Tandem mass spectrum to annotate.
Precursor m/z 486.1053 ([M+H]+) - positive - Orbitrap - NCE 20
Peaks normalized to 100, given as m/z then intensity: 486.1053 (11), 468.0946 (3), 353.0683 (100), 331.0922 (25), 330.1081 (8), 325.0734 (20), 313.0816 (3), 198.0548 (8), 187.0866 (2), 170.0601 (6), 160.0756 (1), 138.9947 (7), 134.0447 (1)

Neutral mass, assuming [M+H]+: 486.1053 - 1.0073 = 485.0980 Da.
Of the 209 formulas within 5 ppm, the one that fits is C23H20ClN3O7 (-2.0 ppm, RDBE 15).
Can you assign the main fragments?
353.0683 C19H14ClN2O3+, loss of C4H7NO4
331.0922 C16H15N2O6+, loss of C7H6ClNO
330.1081 C16H16N3O5+, loss of C7H5ClO2
325.0734 C18H14ClN2O2+, loss of C5H7NO5
198.0548 C12H8NO2+, loss of C11H13ClN2O5
Pretty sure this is O=C(O)CC(NC(=O)C(Cc1cc(=O)[nH]c2ccccc12)NC(=O)c1ccc(Cl)cc1)C(=O)O - formula checks out as C23H20ClN3O7.
